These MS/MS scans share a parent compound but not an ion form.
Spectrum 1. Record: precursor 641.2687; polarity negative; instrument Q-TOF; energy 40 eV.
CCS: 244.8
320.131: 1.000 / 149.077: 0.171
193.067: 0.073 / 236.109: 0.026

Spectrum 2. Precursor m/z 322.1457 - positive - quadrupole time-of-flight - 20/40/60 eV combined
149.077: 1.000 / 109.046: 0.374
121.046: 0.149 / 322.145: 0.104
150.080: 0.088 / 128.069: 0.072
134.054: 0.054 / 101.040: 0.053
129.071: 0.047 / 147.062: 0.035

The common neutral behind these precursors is 321.1380 from 641.2687 as [2M-H]-; 321.1384 from 322.1457 as [M+H]+.
1. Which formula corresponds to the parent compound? C17H20FNO4
2. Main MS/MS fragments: from the [2M-H]- precursor, 320.131 C17H19FNO4-, 193.067 C11H10FO2-, 149.077 C10H10F-
3. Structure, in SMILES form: O=C(O)CC1CN(C(=O)C2(c3cccc(F)c3)CCC2)CCO1
